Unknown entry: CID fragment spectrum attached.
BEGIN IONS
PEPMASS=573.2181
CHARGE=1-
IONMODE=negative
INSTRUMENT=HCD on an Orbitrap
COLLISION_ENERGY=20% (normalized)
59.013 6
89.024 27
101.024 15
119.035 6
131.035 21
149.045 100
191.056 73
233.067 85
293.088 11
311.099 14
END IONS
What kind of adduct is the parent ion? [M+HCOO]-. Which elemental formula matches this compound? C25H36O12. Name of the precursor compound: Coreoside b. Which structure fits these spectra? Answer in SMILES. C(C#CC=CCO)#CC=CCCC(CCO)OC1OC(CO)C(O)C(O)C1OC1OCC(O)C(O)C1O.
